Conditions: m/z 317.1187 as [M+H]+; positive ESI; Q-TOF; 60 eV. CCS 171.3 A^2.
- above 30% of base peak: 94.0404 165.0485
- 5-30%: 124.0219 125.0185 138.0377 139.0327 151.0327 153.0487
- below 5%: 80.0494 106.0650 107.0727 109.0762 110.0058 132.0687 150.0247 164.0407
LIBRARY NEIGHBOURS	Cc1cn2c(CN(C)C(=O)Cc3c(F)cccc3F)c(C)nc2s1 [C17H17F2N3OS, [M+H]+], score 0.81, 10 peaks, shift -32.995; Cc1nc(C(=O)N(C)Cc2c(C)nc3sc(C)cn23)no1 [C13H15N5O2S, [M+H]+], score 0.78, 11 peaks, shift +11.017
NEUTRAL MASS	316.1106
FORMULA	C14H16N6OS
GROUPS	amide, imidazole, thiazole
NAME	3-amino-N-({2,6-dimethylimidazo[2,1-b][1,3]thiazol-5-yl}methyl)-N-methylpyrazine-2-carboxamide
SMILES	Cc1cn2c(CN(C)C(=O)c3nccnc3N)c(C)nc2s1
